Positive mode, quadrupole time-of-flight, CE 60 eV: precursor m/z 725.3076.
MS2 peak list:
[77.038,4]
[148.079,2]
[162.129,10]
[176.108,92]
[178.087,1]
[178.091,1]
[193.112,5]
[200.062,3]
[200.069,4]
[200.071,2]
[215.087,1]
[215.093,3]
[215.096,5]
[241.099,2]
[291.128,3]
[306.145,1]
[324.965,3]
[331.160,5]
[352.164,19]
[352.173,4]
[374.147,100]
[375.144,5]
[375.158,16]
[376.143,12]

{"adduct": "[2M+Na]+", "formula": "C20H21N3O3", "smiles": "CCN(CC)c1ccc(C(=O)OCc2nnc(-c3ccccc3)o2)cc1"}
